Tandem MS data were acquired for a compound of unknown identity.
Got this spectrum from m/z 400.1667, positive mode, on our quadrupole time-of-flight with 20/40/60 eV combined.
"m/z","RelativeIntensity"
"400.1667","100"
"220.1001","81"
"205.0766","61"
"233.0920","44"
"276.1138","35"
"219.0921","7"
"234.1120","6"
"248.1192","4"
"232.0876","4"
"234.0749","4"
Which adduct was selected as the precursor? [M+H]+
Which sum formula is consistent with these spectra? C24H21N3O3
Compound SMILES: c1(-c2cccnc2)cc(C(=O)NCCOc2ccccc2OC)c2ccccc2n1
